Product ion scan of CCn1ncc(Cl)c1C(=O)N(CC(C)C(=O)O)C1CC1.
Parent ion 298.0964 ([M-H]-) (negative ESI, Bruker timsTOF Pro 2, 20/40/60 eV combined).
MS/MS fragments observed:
100.992|100 (C3H2ClN2-)
129.023|89 (C5H6ClN2-)
212.060|67 (C9H11ClN3O-)
72.973|23
102.012|20
298.097|9 (C13H17ClN3O3-)
Collision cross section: 165.3
